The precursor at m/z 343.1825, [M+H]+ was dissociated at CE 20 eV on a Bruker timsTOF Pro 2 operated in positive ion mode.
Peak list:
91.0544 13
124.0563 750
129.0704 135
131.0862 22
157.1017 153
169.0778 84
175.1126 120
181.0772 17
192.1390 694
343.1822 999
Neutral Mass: 342.1744
Precursor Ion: C20H24FN2O2+
Fragments: 169.0778 C8H10FN2O+; 157.1017 C12H13+; 129.0704 C10H9+; 124.0563 C7H7FN+
Formula: C20H23FN2O2
Rdbe: 10
Groups: amide; aniline nitrogen; benzene ring; aryl fluoride
Name: 2-[(2-fluorophenyl)amino]-N-[(4-phenyloxan-4-yl)methyl]acetamide
Smiles: O=C(CNc1ccccc1F)NCC1(c2ccccc2)CCOCC1
